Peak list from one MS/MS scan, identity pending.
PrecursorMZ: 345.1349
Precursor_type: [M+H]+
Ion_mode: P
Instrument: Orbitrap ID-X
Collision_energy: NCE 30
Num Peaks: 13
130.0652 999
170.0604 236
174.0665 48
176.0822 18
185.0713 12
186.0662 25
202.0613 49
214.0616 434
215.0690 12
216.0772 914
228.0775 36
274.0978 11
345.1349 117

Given [M+H]+, one obtains M = 345.1349 - 1.0073 = 344.1276 Da.
38 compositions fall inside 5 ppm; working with C20H16N4O2 (+0.9 ppm; RDBE 15).
Candidate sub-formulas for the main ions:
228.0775 C12H10N3O2+, loss of C8H7N
216.0772 C11H10N3O2+, loss of C9H7N
214.0616 C11H8N3O2+, loss of C9H9N
202.0613 C10H8N3O2+, loss of C10H9N
174.0665 C9H8N3O+, loss of C11H9NO
170.0604 C11H8NO+, loss of C9H9N3O
130.0652 C9H8N+, loss of C11H9N3O2; indolylmethyl (quinolinium)
Substructure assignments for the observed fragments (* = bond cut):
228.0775 *CC1C(=O)NCc2nc3ccccc3c(=O)n21
216.0772 *C1C(=O)NCc2nc3ccccc3c(=O)n21
214.0616 *C1C(=O)NCc2nc3ccccc3c(=O)n21
202.0613 *C(=O)NCc1nc2ccccc2c(=O)n1*
Solution: Glyantrypine (C20H16N4O2), SMILES O=C1NCc2nc3ccccc3c(=O)n2C1Cc1c[nH]c2ccccc12.
